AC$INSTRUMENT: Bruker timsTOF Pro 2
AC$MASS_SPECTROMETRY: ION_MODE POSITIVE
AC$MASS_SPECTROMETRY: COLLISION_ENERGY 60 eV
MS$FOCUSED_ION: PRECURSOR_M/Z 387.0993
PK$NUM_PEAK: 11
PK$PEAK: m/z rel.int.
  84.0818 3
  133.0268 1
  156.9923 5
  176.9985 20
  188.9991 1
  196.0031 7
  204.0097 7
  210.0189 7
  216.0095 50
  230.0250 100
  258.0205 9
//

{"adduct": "[M+H]+", "formula": "C17H17F3N2O3S", "smiles": "CC1(C(=O)O)CCN(C(=O)CCc2nc3cc(C(F)(F)F)ccc3s2)C1"}
